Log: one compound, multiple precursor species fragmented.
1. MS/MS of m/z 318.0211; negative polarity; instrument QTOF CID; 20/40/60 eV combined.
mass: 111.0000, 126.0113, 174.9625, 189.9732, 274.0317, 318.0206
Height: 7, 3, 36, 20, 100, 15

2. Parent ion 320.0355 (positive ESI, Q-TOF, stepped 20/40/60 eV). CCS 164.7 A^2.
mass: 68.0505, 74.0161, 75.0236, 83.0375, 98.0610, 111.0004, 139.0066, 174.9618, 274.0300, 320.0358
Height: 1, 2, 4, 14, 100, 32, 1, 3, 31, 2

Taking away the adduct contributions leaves 319.0284 from 318.0211 as [M-H]-; 319.0282 from 320.0355 as [M+H]+.
FORMULA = C12H14ClNO5S
FRAGMENTS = from the [M+H]+ precursor, 274.0300 C11H13ClNO3S+, 111.0004 C6H4Cl+, 98.0610 C5H8NO+, 83.0375 C4H5NO+, 75.0236 C6H3+
SMILES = S(=O)(=O)(c1cccc(Cl)c1)N1CCC(OC)(C(=O)O)C1
